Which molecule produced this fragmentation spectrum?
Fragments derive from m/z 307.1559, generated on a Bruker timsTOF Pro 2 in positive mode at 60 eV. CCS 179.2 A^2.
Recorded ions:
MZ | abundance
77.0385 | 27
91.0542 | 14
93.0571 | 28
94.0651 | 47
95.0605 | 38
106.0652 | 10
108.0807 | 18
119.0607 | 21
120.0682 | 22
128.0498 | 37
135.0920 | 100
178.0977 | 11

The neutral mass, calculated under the [M+H]+ assumption, is 307.1559 - 1.0073 = 306.1486 Da.
How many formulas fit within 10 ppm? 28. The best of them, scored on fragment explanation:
C18H18N4O +1.8 ppm, 100%
C15H19FN4O2 -1.9 ppm, 100%
C8H16F2N10O +3.1 ppm, 100%
C16H23N2O2P -3.6 ppm, 100%
Coverage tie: C18H18N4O and C15H19FN4O2. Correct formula C18H18N4O, mass error +1.8 ppm, RDBE 12.
Sub-formulas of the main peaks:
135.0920 C8H11N2+, loss of C10H8N2O
128.0498 C9H6N+, loss of C9H13N3O
120.0682 C7H8N2+, loss of C11H11N2O
95.0605 C5H7N2+, loss of C13H12N2O
94.0651 C6H8N+, loss of C12H11N3O
93.0571 C6H7N+, loss of C12H12N3O
77.0385 C6H5+, loss of C12H14N4O; phenyl
Proposed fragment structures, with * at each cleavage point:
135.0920 *C1CCCc2c1cnn2C
128.0498 *c1ccc2ccccc2n1
120.0682 *C1CCCc2c1cnn2*
95.0605 *Cc1c(*)cnn1C
All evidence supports C18H18N4O with the connectivity c12ccccc1nc(C(=O)NC1CCCc3c1cnn3C)cc2.
